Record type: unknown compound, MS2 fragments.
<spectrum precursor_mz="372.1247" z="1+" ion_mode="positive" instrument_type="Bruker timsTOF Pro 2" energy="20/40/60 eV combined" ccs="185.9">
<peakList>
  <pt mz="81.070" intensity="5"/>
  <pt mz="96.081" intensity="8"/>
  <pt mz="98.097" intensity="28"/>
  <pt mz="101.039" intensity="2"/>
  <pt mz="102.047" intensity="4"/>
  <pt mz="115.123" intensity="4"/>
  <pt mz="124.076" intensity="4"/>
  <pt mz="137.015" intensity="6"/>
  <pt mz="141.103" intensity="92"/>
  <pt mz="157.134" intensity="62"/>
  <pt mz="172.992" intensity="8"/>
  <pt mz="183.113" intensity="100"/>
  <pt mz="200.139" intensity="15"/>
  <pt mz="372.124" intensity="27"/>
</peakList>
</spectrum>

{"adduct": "[M+H]+", "formula": "C17H23Cl2N3O2", "smiles": "CC(=O)NCC1CCCN(C(=O)NC(C)c2cc(Cl)ccc2Cl)C1"}
